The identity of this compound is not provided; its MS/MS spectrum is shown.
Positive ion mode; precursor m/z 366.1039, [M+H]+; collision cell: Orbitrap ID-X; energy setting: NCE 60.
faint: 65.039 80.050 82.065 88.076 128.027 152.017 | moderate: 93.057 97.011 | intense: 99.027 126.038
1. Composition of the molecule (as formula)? C17H20ClN3O2S
2. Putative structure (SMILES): O=C(NCC(c1cccs1)N1CCOCC1)Nc1cccc(Cl)c1
